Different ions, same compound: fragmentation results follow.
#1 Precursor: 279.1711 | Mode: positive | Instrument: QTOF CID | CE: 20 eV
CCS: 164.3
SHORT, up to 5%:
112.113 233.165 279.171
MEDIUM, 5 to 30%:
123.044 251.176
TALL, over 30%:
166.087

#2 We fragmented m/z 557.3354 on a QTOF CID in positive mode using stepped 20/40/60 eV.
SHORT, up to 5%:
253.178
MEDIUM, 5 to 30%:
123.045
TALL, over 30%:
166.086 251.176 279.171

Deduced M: 278.1638 from 279.1711 as [M+H]+; 278.1641 from 557.3354 as [2M+H]+.
Q: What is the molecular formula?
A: C15H22N2O3
Q: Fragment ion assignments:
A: from the [2M+H]+ precursor, 279.171 C15H23N2O3+, 251.176 C14H23N2O2+, 166.086 C9H12NO2+, 123.045 C7H7O2+
Q: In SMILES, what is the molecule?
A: CCc1occc1C(=O)N1CCNC(=O)C1CC(C)C
